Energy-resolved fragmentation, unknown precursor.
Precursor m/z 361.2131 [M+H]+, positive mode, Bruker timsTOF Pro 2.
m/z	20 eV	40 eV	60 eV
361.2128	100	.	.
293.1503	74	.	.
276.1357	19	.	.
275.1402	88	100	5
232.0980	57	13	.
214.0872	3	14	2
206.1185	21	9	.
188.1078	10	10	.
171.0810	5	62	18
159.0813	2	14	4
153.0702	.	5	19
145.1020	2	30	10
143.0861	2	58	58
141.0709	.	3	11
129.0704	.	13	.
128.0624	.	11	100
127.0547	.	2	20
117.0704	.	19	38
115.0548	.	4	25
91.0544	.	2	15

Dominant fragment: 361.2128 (C20H29N2O4+) at low energy, 128.0624 (C10H8+) at high energy.
Question: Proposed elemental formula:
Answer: C20H28N2O4
Question: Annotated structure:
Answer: O=C(O)c1ccccc1C1CCN(C(=O)NCCOC2CCCC2)CC1
